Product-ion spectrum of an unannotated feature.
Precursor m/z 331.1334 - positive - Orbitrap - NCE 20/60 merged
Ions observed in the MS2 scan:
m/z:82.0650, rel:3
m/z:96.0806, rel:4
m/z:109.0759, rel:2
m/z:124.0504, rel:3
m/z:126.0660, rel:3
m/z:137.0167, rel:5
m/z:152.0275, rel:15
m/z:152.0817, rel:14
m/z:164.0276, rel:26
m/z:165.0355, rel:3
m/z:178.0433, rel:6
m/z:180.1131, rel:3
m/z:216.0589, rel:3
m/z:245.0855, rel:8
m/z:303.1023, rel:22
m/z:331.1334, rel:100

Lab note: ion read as [M+H]+, so M = 331.1334 - 1.0073 = 330.1261 Da.
Neutral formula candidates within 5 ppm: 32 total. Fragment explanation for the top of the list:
C15H18N6OS -0.5 ppm, 100%
C9H17F3N6O4 -0.6 ppm, 79%
C14H20ClFN4O2 +0.7 ppm, 95%
best_formula=C15H18N6OS ppm_error=-0.5 rdbe=10
Top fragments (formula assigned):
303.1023 C13H15N6OS+, loss of ethylene (C2H4)
178.0433 C8H8N3S+, loss of C7H11N3O
164.0276 C7H6N3S+, loss of C8H13N3O
152.0817 C7H10N3O+, loss of C8H9N3S
152.0275 C6H6N3S+, loss of C9H13N3O
137.0167 C6H5N2S+, loss of C9H14N4O
126.0660 C5H8N3O+, loss of C10H11N3S
Annotated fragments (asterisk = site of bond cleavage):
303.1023 *n1c(C2CCN(c3ncnc4ccsc34)CC2)n[nH]c1=O
152.0275 *N(*)c1ncnc2ccsc12
137.0167 *c1ncnc2ccsc12
126.0660 *C(*)c1n[nH]c(=O)n1CC
The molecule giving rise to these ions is CCn1c(C2CCN(c3ncnc4ccsc34)CC2)n[nH]c1=O (C15H18N6OS).
